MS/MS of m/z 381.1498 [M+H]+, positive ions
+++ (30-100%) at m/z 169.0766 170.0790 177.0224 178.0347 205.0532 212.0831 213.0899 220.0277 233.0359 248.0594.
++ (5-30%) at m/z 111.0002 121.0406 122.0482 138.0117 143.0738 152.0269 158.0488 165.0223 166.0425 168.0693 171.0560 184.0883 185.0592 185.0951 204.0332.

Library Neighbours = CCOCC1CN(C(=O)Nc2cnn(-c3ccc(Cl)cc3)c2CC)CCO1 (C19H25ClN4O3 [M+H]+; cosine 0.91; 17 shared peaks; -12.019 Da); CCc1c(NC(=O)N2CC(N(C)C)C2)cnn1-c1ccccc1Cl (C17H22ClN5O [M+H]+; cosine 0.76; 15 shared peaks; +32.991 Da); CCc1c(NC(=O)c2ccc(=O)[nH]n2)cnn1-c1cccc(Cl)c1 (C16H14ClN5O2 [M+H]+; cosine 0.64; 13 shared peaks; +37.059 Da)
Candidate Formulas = C16H27ClFN2O3P (-1.7 ppm), C14H15F3N10 (-2.1 ppm), C18H22ClFN4O2 (+2.6 ppm), C17H30FO2PS2 (+4.3 ppm), C13H22F2N6O3S (-4.5 ppm); 119 CHNOPSFCl formulas within 10 ppm
Formula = C18H22ClFN4O2
Fragments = 220.0277 C10H7ClN3O+, 212.0831 C9H11FN3O2+, 205.0532 C11H10ClN2+, 169.0766 C11H9N2+
Smiles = CCc1c(NC(=O)N2CCCOC(CF)C2)cnn1-c1ccc(Cl)cc1
Instrument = Bruker timsTOF Pro 2
Collision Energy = 60 eV
Ccs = 190.7
